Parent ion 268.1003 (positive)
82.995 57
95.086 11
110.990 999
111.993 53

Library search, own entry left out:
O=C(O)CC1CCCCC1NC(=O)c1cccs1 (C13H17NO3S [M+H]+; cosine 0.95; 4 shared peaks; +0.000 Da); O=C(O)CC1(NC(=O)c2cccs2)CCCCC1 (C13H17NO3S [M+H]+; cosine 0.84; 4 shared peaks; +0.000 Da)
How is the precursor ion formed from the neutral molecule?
[M+H]+
Which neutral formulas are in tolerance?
C13H17NO3S (+0.4 ppm), C9H16F2N3O2P (-6.7 ppm), C12H20Cl2FN (-10.0 ppm); 19 CHNOPSFCl formulas within 10 ppm
Provide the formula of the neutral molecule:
C13H17NO3S
Sum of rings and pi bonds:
6
Detected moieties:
carboxylic acid; amide; piperidine; thiophene
Write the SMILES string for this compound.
O=C(O)CCC1CCCN(C(=O)c2ccsc2)C1
MS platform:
Bruker timsTOF Pro 2
Collision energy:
40 eV
Collision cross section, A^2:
156.9
